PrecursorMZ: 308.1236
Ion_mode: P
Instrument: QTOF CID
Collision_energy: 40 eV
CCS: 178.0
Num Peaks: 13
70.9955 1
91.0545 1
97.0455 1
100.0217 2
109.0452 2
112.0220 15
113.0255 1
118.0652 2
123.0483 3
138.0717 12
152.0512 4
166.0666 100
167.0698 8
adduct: [M+H]+
precursor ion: C15H19FN3OS+
fragments: 166.0666 C9H9FNO+; 138.0717 C8H9FN+; 112.0220 C5H6NS+
formula: C15H18FN3OS
rdbe: 8
smiles: Cc1ncc(CN(C)C(=O)c2ccc(N(C)C)c(F)c2)s1
name: 4-(dimethylamino)-3-fluoro-N-methyl-N-[(2-methyl-1,3-thiazol-5-yl)methyl]benzamide
